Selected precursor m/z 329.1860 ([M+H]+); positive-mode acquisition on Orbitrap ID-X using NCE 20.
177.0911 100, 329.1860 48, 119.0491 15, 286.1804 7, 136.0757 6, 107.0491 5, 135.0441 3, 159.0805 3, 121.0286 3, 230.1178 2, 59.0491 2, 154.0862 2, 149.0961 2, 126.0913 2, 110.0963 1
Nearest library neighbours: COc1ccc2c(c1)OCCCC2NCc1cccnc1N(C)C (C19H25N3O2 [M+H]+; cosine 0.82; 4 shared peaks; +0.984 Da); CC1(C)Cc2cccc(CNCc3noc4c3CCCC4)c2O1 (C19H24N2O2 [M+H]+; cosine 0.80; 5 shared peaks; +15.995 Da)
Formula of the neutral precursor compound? C19H24N2O3
What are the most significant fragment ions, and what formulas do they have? 177.0911 C11H13O2+; 136.0757 C8H10NO+; 119.0491 C8H7O+
RDBE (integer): 9
Which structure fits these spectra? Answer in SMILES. CCCCOc1ccccc1C(=O)Nc1onc2c1CC(C)CC2
State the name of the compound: 2-butoxy-N-(5-methyl-4,5,6,7-tetrahydro-2,1-benzoxazol-3-yl)benzamide
